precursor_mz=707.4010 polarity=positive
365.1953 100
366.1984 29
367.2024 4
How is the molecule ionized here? [2M+Na]+. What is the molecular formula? C19H26N4O2. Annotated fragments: 365.1953 C19H26N4NaO2+. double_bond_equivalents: 9. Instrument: Bruker timsTOF Pro 2. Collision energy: 20 eV. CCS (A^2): 250.0.
